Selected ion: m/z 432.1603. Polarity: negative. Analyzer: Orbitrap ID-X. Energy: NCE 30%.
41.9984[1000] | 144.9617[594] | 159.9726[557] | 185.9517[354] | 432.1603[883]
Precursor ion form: [M-H]-
Exact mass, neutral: 433.1688
Which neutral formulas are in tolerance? C13H27Cl2F2N9O (-1.8 ppm), C23H29Cl2N3O (-2.8 ppm), C20H32ClNO5S (-3.2 ppm); 80 CHNOPSFCl formulas within 5 ppm
Proposed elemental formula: C23H29Cl2N3O
Determine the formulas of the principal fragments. 159.9726 C6H4Cl2N-; 144.9617 C6H3Cl2-; 41.9984 CNO-
SMILES: CCCCN1CCC(N(Cc2ccccc2)C(=O)Nc2ccc(Cl)c(Cl)c2)CC1
Compound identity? NAcM-OPT
